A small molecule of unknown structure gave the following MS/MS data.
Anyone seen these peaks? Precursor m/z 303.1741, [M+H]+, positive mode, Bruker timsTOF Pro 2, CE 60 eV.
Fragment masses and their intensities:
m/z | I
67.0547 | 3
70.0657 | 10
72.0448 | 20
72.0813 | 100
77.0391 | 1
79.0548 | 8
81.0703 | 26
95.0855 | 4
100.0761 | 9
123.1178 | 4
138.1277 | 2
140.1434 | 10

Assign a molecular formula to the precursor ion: C14H27N2O3S+
What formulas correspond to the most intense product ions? 140.1434 C9H18N+; 81.0703 C6H9+; 72.0813 C4H10N+; 72.0448 C3H6NO+; 70.0657 C4H8N+
Which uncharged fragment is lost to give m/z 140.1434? C5H9NO3S
Identify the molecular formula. C14H26N2O3S
How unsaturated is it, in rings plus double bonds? 3
Which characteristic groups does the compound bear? amide; sulfonamide; piperidine
Canonical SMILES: CC(C(=O)N(C)C)S(=O)(=O)N1CCCC2(CCCC2)C1
